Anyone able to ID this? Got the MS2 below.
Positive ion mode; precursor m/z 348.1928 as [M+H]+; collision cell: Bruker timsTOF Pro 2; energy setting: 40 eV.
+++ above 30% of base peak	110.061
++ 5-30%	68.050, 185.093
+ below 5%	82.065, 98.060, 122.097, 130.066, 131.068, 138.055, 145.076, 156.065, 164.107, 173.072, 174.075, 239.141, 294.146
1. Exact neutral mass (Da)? 347.1845
2. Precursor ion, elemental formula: C18H26N3O4+
3. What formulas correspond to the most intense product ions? 185.093 C8H13N2O3+; 173.072 C10H9N2O+; 110.061 C6H8NO+; 98.060 C5H8NO+; 82.065 C5H8N+; 68.050 C4H6N+
4. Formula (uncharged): C18H25N3O4
5. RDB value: 8
6. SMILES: Cc1noc(C)c1CN(Cc1c(C)noc1C)C(=O)COCC1CC1
7. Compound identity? 2-(cyclopropylmethoxy)-N,N-bis[(3,5-dimethyl-1,2-oxazol-4-yl)methyl]acetamide
